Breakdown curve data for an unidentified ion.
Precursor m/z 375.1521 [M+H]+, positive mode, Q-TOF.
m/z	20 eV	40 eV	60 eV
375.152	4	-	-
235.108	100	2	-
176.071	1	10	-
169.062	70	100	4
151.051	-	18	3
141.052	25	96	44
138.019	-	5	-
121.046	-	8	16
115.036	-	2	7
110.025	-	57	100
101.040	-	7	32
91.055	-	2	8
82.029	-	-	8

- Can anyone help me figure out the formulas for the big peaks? 235.108 C12H15N2O3+, 169.062 C7H9N2O3+, 141.052 C8H7F2+
- Deduce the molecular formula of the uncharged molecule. C20H20F2N2O3
- Inferred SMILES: c1c(C(C)N(C)C(=O)CN2C(=O)C3C4C=CC(C4)C3C2=O)ccc(F)c1F
